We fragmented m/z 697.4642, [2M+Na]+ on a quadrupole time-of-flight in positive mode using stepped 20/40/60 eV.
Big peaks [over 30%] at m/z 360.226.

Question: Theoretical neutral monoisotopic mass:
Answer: 337.2365
Question: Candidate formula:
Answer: C18H31N3O3
